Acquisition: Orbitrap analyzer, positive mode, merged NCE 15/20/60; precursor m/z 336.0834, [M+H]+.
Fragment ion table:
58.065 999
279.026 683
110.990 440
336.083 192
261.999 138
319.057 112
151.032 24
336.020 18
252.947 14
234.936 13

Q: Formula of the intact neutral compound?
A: C15H17N3O2S2
Q: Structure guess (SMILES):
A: CCN1CCc2c(sc(NC(=O)c3cccs3)c2C(N)=O)C1
